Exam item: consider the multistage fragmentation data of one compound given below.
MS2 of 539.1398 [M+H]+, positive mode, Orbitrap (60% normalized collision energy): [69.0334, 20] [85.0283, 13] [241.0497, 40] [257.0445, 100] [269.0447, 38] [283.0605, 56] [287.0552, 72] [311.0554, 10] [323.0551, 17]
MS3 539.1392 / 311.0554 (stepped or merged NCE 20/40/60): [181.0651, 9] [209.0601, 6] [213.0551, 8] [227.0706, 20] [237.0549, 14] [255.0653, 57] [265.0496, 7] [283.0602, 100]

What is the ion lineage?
C24H27O14+, minus C7H16O8 gives C17H11O6+
formula: C24H26O14
np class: Shikimates and Phenylpropanoids; Xanthones; Plant xanthones
smiles: C1(c2c(O)cc3oc4ccc(O)cc4c(=O)c3c2O)OC(CO)C(O)C(O)C1OC1OCC(O)(CO)C1O
name: Sibiricaxanthone B
